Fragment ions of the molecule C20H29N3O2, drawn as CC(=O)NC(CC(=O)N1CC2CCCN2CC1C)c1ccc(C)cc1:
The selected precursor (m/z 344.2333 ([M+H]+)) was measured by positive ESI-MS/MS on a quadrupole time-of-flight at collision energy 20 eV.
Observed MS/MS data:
```text
(139.124;2) C8H15N2+
(141.140;25) C8H17N2+
(145.066;5) C10H9O+
(162.092;11) C10H12NO+
(167.118;54) C9H15N2O+
(204.103;9) C12H14NO2+
(285.197;34) C18H25N2O+
(344.234;100) C20H30N3O2+
```
